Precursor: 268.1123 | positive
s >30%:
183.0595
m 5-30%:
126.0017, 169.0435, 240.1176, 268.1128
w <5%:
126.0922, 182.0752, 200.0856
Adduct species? [M+H]+
Neutral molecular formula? C12H17N3O2S
From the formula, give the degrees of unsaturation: 6
Structure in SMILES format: CCC1C(=O)N(C)CCN1C(=O)c1cc(C)sn1
MS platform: Bruker timsTOF Pro 2
Which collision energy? 20 eV
Collision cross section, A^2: 159.1
